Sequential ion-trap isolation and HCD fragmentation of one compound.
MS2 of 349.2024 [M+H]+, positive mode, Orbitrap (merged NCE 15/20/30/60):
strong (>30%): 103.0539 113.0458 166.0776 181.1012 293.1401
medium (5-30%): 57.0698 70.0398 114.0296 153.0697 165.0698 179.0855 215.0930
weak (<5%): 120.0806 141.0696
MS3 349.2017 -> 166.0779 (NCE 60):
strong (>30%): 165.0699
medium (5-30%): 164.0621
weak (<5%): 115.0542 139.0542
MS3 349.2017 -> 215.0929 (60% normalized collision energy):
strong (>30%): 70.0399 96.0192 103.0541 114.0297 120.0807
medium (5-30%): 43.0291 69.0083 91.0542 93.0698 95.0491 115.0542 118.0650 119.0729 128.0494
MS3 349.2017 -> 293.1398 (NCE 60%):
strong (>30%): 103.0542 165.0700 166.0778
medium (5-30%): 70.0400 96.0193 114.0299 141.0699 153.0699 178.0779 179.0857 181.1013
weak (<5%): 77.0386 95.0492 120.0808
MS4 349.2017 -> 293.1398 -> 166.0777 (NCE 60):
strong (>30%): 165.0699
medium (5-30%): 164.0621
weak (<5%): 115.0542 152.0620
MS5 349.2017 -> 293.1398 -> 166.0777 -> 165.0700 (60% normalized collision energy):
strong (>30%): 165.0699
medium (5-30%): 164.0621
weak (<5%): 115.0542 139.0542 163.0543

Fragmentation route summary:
C21H25N4O+ -(C8H15N4O)-> C13H10+
C21H25N4O+ -(C10H14)-> C11H11N4O+
C21H25N4O+ -(C4H8)-> C17H17N4O+ -(C4H7N4O)-> C13H10+ -(H)-> C13H9+
Formula	C21H24N4O
Smiles	CC(C)(C)n1cnc(C(=O)NCC(c2ccccc2)c2ccccc2)n1
